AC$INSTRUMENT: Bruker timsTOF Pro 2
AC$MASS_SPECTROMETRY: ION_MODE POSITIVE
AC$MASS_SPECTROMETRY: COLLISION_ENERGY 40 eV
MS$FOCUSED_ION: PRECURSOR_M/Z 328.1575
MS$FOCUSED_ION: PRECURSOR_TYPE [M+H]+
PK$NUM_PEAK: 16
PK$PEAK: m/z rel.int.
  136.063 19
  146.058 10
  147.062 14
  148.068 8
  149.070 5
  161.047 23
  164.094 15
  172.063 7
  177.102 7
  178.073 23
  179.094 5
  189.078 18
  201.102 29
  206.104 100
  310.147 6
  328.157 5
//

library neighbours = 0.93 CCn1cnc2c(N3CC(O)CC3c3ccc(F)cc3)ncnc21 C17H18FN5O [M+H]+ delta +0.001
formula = C17H18FN5O
fragments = 206.104 C9H12N5O+, 178.073 C7H8N5O+, 161.047 C7H5N4O+
smiles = C(C)n1cnc2c(N3CC(O)CC3c3cccc(F)c3)ncnc21
name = 1-(9-ethyl-9H-purin-6-yl)-5-(3-fluorophenyl)pyrrolidin-3-ol
